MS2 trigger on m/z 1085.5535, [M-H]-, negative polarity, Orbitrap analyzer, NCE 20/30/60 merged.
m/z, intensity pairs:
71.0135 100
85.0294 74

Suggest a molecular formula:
C54H86O22
Deduced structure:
CC12CCC3(C(=O)O)CCC(C)(C)CC3C1=CCC1C3(C)CCC(OC4OC(CO)C(O)C(O)C4OC4OCC(O)C(O)C4OC4OC(C)C(OC5OCC(O)C(OC(C)=O)C5O)C(O)C4O)C(C)(CO)C3CCC12C
